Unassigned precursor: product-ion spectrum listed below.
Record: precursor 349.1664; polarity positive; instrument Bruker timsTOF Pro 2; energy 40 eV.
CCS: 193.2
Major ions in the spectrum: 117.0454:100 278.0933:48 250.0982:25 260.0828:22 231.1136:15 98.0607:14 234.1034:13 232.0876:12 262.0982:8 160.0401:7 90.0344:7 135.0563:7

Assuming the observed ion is [M+H]+, M is 349.1664 - 1.0073 = 348.1591 Da.
62 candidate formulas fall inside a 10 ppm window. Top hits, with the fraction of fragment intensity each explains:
C20H20N4O2 +1.4 ppm, 100%
C10H18F2N10O2 +2.6 ppm, 97%
C15H20F4N4O +5.2 ppm, 91%
C13H17FN10O +5.9 ppm, 100%
Rather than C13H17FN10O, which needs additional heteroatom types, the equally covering C20H20N4O2 is selected (+1.4 ppm, RDBE 13).
Fragment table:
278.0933 C16H12N3O2+, loss of pyrrolidine (C4H9N)
260.0828 C16H10N3O+, loss of C4H11NO
250.0982 C15H12N3O+, loss of C5H9NO
231.1136 C13H15N2O2+, loss of C7H6N2
117.0454 C7H5N2+, loss of C13H16N2O2
Which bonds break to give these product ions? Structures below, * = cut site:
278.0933 *C(=O)c1cccc(NC(=O)c2ccc(C#N)c(C)n2)c1C
250.0982 *c1cccc(NC(=O)c2ccc(C#N)c(C)n2)c1C
231.1136 *C(=O)Nc1cccc(C(=O)N2CCCC2)c1C
117.0454 *c1ccc(C#N)c(C)n1
ID: C1CCN(C(=O)c2cccc(NC(=O)c3ccc(C#N)c(C)n3)c2C)C1  FORMULA: C20H20N4O2
